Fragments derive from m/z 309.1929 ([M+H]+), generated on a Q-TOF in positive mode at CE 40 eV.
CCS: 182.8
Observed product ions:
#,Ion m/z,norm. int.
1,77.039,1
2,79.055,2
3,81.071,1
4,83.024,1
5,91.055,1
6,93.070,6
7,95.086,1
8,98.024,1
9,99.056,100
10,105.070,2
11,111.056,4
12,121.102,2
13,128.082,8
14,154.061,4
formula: C15H24N4O3
name: 3-{7,7-dimethyl-6-oxaspiro[3.4]octan-2-yl}-1-[2-(3-methyl-1,2,4-oxadiazol-5-yl)ethyl]urea
smiles: Cc1noc(CCNC(=O)NC2CC3(COC(C)(C)C3)C2)n1
